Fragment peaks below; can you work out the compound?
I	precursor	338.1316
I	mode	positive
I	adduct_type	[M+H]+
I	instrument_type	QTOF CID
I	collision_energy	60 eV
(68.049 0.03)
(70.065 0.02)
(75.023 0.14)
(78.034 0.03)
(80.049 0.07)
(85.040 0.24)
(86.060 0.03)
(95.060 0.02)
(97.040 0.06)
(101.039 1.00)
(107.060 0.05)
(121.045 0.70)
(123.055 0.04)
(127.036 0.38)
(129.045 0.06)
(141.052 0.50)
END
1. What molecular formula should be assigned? C16H17F2N3O3
2. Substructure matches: amide; benzene ring; pyrazole; aryl fluoride
3. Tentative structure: O=C(CCc1cc(F)ccc1F)NC1COCC1Oc1cn[nH]c1
4. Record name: 3-(2,5-difluorophenyl)-N-[(3S,4S)-4-(1H-pyrazol-4-yloxy)oxolan-3-yl]propanamide
